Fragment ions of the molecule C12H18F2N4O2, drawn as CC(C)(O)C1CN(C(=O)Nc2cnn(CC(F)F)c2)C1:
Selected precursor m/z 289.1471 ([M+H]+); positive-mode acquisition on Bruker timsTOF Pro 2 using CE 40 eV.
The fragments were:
69.070|2
79.055|2
81.070|2
92.031|6
98.097|4
99.036|2
111.036|8
127.031|2
146.053|12
154.042|10
174.048|100
Ion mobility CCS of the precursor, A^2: 168.4
